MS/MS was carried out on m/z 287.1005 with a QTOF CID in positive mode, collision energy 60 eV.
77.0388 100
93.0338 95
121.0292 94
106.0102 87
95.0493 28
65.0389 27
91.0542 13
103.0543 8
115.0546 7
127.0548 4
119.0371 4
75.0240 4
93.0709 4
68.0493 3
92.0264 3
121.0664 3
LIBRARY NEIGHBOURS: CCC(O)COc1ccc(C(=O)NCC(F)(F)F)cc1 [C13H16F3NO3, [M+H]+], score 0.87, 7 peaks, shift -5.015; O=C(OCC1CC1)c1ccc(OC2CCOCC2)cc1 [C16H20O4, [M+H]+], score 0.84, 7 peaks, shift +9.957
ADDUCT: [M+H]+
NEUTRAL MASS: 286.0929
FORMULA: C13H13F3N2O2
FRAGMENTS: 121.0292 C7H5O2+; 106.0102 C3H2F2NO+; 103.0543 C8H7+; 95.0493 C6H7O+; 93.0338 C6H5O+; 91.0542 C7H7+; 77.0388 C6H5+; 65.0389 C5H5+
DIAGNOSTIC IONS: 77.0388 = phenyl
GROUPS: amide; nitrile; benzene ring; trifluoromethyl
SMILES: N#CCCCOc1ccc(C(=O)NCC(F)(F)F)cc1
